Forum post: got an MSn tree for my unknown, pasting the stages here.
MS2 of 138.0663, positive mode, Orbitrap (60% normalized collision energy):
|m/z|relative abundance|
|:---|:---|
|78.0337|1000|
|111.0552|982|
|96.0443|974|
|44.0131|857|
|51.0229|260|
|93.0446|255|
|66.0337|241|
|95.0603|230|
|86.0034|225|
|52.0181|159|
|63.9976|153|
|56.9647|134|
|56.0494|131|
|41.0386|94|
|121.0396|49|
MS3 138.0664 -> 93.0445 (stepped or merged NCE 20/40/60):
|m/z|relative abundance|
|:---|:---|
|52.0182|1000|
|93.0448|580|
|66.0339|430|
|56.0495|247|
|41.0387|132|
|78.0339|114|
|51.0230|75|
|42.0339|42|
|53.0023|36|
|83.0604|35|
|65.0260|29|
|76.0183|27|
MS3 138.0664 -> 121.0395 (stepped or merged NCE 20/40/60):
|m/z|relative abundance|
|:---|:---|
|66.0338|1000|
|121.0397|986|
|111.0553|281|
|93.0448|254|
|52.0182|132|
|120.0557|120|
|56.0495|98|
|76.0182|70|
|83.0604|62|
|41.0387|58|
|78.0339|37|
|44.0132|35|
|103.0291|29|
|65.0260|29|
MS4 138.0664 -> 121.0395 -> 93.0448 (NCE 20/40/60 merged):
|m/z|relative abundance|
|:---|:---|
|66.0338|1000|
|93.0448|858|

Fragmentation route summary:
C6H8N3O+ -(CH3NO)-> C5H5N2+
C6H8N3O+ -(H3N)-> C6H5N2O+ -(CO)-> C5H5N2+
PRECURSOR_TYPE:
[M+H]+
Based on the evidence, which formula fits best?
C6H7N3O
Classify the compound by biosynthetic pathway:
Alkaloids; Peptide alkaloids; Simple amide alkaloids
Molecule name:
6-aminonicotinamide
Q: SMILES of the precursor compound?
n1cc(C(N)=O)ccc1N
